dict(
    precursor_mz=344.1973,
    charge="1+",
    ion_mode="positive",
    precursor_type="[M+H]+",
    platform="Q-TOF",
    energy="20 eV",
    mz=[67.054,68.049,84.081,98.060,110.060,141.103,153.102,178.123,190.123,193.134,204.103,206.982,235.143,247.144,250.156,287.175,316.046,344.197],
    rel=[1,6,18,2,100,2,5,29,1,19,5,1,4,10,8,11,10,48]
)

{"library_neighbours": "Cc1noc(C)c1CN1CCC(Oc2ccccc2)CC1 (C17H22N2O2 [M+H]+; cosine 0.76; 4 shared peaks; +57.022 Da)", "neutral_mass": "343.1896", "formula": "C19H25N3O3", "fragments": "250.156 C13H20N3O2+; 247.144 C14H19N2O2+; 204.103 C12H14NO2+; 193.134 C11H17N2O+; 178.123 C11H16NO+; 110.060 C6H8NO+; 84.081 C5H10N+; 68.049 C4H6N+", "groups": "urea; benzene ring", "smiles": "Cc1noc(C)c1CN(C)C(=O)NC1CCCC1Oc1ccccc1"}
